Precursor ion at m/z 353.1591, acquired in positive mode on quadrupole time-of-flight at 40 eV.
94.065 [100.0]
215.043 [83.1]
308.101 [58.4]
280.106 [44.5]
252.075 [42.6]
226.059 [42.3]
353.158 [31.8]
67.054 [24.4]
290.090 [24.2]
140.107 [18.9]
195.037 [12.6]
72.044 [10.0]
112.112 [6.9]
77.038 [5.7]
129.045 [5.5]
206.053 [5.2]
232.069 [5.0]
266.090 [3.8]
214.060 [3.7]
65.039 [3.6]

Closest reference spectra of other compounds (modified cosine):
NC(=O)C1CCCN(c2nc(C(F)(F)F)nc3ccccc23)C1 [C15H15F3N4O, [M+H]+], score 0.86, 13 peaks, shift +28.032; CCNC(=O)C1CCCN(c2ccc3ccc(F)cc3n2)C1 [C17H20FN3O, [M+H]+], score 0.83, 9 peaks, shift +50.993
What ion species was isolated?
[M+H]+
Molecular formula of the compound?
C17H19F3N4O
Key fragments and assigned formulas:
308.101 C15H13F3N3O+; 290.090 C15H11F3N3+; 280.106 C14H13F3N3+; 252.075 C12H9F3N3+; 226.059 C10H7F3N3+; 140.107 C8H14NO+; 94.065 C6H8N+; 67.054 C5H7+
What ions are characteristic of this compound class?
77.038 = phenyl
Tentative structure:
CN(C)C(=O)C1CCN(c2nc(C(F)(F)F)nc3ccccc23)CC1
